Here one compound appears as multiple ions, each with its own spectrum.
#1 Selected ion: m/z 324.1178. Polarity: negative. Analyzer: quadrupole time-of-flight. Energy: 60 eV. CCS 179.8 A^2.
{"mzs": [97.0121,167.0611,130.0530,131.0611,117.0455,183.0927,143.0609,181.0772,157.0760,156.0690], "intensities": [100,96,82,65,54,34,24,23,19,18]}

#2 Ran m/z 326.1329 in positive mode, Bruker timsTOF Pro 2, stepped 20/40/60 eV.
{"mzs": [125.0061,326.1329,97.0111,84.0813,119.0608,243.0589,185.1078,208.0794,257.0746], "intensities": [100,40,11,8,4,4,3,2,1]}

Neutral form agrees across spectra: 325.1251 from 324.1178 as [M-H]-, 325.1256 from 326.1329 as [M+H]+.
Formula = C18H19N3OS
Fragments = from the [M-H]- precursor, 167.0611 C11H7N2-; 131.0611 C8H7N2-; 130.0530 C8H6N2-; 117.0455 C7H5N2-; 97.0121 C5H5S-
Smiles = Cc1cscc1C(=O)N1CCCCC1c1nc2ccccc2[nH]1
